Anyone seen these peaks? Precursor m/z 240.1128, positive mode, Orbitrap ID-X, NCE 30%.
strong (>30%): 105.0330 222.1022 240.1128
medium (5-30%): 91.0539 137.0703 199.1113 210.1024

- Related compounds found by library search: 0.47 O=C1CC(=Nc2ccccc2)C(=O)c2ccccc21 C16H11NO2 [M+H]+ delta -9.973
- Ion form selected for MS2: [M+H-H2O]+
- Mass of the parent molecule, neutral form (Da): 257.1164
- What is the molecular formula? C14H15N3O2
- What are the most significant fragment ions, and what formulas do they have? 222.1022 C14H12N3+, 210.1024 C13H12N3+, 105.0330 C7H5O+
- Which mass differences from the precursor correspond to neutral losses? H2O (water) to 222.1022, CH2O (formaldehyde) to 210.1024
- Which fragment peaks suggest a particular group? 105.0330 = benzoyl
- SMILES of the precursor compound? C1COC(c2cc(NC(=O)c3ccccc3)[nH]n2)C1
- What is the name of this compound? N-[3-(oxolan-2-yl)-1H-pyrazol-5-yl]benzamide
